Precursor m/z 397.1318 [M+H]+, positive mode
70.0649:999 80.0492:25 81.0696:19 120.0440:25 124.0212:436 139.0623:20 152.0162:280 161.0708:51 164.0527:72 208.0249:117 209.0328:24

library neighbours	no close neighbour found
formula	C20H20N4O3S
fragments	161.0708 C9H9N2O+; 152.0162 C7H6NOS+; 124.0212 C6H6NS+; 70.0649 C4H8N+
smiles	COc1ccccc1-c1noc(C2CCCN2C(=O)CSc2ccncc2)n1
name	1-{2-[3-(2-METHOXYPHENYL)-1,2,4-OXADIAZOL-5-YL]PYRROLIDIN-1-YL}-2-(PYRIDIN-4-YLSULFANYL)ETHAN-1-ONE
instrument	Orbitrap ID-X
collision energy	60% (normalized)
